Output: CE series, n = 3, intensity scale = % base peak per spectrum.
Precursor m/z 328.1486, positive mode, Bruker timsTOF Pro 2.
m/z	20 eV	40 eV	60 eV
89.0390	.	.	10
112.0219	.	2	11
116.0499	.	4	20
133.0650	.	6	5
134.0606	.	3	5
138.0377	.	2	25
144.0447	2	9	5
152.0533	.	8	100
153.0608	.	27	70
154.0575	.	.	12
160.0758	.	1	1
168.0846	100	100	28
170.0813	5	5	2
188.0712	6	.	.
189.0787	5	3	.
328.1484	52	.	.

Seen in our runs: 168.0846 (C9H14NS+) tops the low-energy scan, 152.0533 (C8H10NS+) tops the high-energy scan.
Precursor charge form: [M+H]+
Which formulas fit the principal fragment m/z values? 168.0846 C9H14NS+, 153.0608 C8H11NS+, 152.0533 C8H10NS+, 138.0377 C7H8NS+, 116.0499 C8H6N+, 112.0219 C5H6NS+, 89.0390 C7H5+
Deduce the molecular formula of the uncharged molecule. C18H21N3OS
Compound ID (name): N-[1-(4-tert-butyl-1,3-thiazol-2-yl)ethyl]-3-(cyanomethyl)benzamide
Putative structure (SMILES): CC(NC(=O)c1cccc(CC#N)c1)c1nc(C(C)(C)C)cs1
